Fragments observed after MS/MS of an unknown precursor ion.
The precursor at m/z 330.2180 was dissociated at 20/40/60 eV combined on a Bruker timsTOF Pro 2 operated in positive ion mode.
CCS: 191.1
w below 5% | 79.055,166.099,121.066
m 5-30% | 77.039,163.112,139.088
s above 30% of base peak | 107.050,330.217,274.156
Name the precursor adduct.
[M+H]+
Top-ranked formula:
C19H27N3O2
Groups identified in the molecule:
tertiary amine, benzene ring, piperidine
Structure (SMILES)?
Cc1nnc(C2CCCN(Cc3cccc(OC(C)(C)C)c3)C2)o1
